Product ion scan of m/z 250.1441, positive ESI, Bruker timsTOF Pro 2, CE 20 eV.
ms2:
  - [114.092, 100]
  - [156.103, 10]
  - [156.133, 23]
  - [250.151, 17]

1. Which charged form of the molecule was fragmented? [M+H-H2O]+
2. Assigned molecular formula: C14H21NO4
3. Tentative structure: O=C(O)CCN(CC1CCCO1)C(=O)C1CC=CC1
